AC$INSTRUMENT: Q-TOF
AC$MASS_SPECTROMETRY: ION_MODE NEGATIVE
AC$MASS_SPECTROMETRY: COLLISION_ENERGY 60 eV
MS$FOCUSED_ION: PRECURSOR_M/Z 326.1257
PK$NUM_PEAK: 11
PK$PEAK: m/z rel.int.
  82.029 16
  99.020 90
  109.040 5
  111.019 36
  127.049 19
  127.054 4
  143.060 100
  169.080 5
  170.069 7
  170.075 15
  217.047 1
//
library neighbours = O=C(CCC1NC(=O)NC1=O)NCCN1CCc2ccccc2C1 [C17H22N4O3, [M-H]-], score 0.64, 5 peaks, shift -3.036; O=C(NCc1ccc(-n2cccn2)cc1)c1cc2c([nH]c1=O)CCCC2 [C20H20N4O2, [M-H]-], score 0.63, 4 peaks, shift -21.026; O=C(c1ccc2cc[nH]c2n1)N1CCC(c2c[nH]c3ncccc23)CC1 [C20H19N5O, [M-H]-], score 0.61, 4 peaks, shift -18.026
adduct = [M-H]-
formula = C16H17N5O3
smiles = O=C(CCC1NC(=O)NC1=O)NCc1ccc(-c2ccn[nH]2)cc1
name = 3-(2,5-dioxoimidazolidin-4-yl)-N-{[4-(1H-pyrazol-5-yl)phenyl]methyl}propanamide
